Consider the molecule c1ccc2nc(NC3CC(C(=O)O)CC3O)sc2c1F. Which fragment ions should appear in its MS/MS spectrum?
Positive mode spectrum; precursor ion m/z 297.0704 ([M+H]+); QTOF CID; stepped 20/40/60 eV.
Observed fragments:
297.0711 1000 = C13H14FN2O3S+; 279.0604 643 = C13H12FN2O2S+; 233.0552 519 = C12H10FN2S+; 169.0235 439 = C7H6FN2S+; 168.0158 302 = C7H5FN2S+; 195.0030 136; 127.0017 88; 142.0123 73; 141.0045 63; 191.0207 57 = C10H6FNS+; 154.0125 56 = C7H5FNS+; 83.0502 56 = C5H7O+
CCS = 162.2
